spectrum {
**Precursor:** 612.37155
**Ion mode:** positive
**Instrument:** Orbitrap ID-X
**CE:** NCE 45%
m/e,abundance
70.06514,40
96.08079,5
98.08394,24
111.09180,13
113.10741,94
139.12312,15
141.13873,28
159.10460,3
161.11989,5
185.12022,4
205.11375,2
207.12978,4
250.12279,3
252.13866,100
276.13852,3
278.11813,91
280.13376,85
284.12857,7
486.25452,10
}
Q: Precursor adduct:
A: [M+H]+
Q: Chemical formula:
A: C37H46FN5O2
Q: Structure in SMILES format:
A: Cc1c(C)n(CCCN2CCN(C)CC2)c2ccc(Oc3cccc(C(=O)N4CCN(CCc5ccc(F)cc5)CC4)c3)cc12
